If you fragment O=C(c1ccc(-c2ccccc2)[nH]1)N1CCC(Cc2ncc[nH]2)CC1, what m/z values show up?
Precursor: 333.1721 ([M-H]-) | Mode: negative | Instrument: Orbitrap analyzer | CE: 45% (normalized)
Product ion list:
strong (>30%): 164.119 [C9H14N3-]
medium (5-30%): 142.066 [C10H8N-] 80.050 [C5H6N-]
weak (<5%): 185.071 [C11H9N2O-] 41.998 [CNO-]
